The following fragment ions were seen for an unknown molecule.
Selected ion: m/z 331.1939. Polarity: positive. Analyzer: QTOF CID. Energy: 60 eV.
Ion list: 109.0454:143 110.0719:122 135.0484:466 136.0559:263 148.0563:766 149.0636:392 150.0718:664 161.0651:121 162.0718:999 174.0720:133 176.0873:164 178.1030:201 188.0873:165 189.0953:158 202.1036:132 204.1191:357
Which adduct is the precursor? [M+H]+. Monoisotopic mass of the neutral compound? 330.1856. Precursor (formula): C18H24FN4O+. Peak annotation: 162.0718 C10H9FN+, 150.0718 C9H9FN+, 148.0563 C9H7FN+. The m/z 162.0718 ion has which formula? C10H9FN+. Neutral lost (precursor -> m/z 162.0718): C8H15N3O. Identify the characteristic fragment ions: 109.0454 = fluorobenzyl. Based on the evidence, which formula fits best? C18H23FN4O. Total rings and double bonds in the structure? 9. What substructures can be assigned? alcohol; aniline nitrogen; benzene ring; piperidine; pyrimidine; aryl fluoride. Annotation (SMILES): Cc1nccc(NC(C)c2cc(F)ccc2N2CCC(O)CC2)n1. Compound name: 1-(4-fluoro-2-{1-[(2-methylpyrimidin-4-yl)amino]ethyl}phenyl)piperidin-4-ol.
